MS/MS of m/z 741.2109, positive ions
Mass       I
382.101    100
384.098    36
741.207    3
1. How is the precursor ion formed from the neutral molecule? [2M+Na]+
2. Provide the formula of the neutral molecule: C17H20ClF2NO3
3. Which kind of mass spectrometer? Bruker timsTOF Pro 2
4. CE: 20 eV
5. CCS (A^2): 265.4
